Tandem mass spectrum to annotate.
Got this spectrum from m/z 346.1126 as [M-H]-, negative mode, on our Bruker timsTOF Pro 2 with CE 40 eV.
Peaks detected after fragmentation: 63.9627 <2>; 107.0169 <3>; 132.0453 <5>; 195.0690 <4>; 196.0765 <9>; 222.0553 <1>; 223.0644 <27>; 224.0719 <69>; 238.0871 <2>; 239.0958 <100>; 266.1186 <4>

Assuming [M-H]-, subtracting the adduct gives 346.1126 + 1.0073 = 347.1199 Da for the neutral.
Neutral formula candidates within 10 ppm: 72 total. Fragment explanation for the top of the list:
C16H15F2N5O2 +1.4 ppm, 99%
C18H21NO4S +2.2 ppm, 100%
C12H22N5O3PS +5.1 ppm, 100%
Coverage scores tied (C18H21NO4S, C12H22N5O3PS); formula set to C18H21NO4S (+2.2 ppm, RDBE 9).
With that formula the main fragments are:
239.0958 C15H13NO2-, loss of C3H7O2S
224.0719 C14H10NO2-, loss of C4H10O2S
223.0644 C14H9NO2-, loss of C4H11O2S
196.0765 C13H10NO-, loss of C5H10O3S
132.0453 C8H6NO-, loss of C10H14O3S
Possible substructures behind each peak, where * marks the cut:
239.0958 *Cc1cccc(NC(=O)c2ccc(OC)cc2)c1
224.0719 *c1cccc(NC(=O)c2ccc(OC)cc2)c1
223.0644 *Cc1cccc(NC(=O)c2ccc(O*)cc2)c1
196.0765 *c1ccc(C(=O)Nc2cccc(*)c2)cc1
Result: 4-methoxy-N-{3-[(propane-2-sulfonyl)methyl]phenyl}benzamide | C18H21NO4S | COc1ccc(C(=O)Nc2cccc(CS(=O)(=O)C(C)C)c2)cc1
